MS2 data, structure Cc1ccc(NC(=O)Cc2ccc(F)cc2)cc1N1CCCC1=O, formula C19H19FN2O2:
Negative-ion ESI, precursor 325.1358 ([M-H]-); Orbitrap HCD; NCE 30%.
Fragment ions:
MINOR [0-5%]: m/z 111.025	153.035	189.102 [C11H13N2O-]
INTERMEDIATE [5-30%]: m/z 135.025	215.082 [C12H11N2O2-]
DOMINANT [30-100%]: m/z 109.045 [C7H6F-]	325.136 [C19H18FN2O2-]
